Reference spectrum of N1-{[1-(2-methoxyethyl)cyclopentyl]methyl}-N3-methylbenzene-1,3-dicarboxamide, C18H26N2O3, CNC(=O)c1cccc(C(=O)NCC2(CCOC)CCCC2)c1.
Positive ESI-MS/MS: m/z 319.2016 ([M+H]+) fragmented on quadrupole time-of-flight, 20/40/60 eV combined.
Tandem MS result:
162.0560,100; 287.1768,83; 106.0656,31; 319.2020,21;
179.0823,17; 134.0607,15; 103.0182,6; 109.1015,5
CCS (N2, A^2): 182.4
